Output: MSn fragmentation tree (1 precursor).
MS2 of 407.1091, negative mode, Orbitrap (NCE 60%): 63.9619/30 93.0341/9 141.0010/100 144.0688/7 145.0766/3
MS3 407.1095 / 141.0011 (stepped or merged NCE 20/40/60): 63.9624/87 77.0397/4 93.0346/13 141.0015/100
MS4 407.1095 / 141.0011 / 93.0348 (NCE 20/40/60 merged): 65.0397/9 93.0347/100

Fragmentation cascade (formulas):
C19H23N2O4S2-, minus C13H18N2O2S gives C6H5O2S-, minus OS gives C6H5O-
{"adduct": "[M-H]-", "formula": "C19H24N2O4S2", "smiles": "CC(C)CS(=O)(=O)Nc1ccc2c(c1)CCCN2S(=O)(=O)c1ccccc1"}
